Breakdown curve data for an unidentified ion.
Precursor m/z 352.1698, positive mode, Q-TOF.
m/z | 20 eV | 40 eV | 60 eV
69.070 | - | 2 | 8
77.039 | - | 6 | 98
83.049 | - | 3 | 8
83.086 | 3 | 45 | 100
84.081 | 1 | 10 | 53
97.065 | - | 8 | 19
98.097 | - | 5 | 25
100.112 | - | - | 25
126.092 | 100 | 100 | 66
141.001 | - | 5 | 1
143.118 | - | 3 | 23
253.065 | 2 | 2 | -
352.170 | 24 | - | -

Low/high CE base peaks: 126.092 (C7H12NO+) / 83.086 (C6H11+).
ADDUCT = [M+H]+
FORMULA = C17H25N3O3S
SMILES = C1CC(C)CCN1C(=O)N1CCN(S(=O)(=O)c2ccccc2)CC1
